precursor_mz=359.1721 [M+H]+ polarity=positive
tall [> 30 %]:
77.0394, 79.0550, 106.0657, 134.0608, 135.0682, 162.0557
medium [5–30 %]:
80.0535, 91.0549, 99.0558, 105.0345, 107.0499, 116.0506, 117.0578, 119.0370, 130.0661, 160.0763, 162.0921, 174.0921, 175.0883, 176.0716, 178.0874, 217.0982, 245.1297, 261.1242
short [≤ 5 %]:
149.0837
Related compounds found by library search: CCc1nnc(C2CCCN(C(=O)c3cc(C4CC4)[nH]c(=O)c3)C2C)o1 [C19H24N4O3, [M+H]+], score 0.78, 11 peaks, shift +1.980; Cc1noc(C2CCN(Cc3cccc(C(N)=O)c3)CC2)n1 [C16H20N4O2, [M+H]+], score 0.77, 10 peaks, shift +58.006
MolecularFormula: C18H22N4O4
Which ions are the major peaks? 261.1242 C14H17N2O3+, 245.1297 C14H17N2O2+, 217.0982 C12H13N2O2+, 176.0716 C10H10NO2+, 162.0557 C9H8NO2+, 134.0608 C8H8NO+, 106.0657 C7H8N+, 99.0558 C4H7N2O+
Unsaturation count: 10
Elucidated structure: CN(C(=O)c1cc(C2CC2)[nH]c(=O)c1)C1COCC1Oc1cnn(C)c1
Instrument: Bruker timsTOF Pro 2
CE: 60 eV
CCS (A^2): 182.3
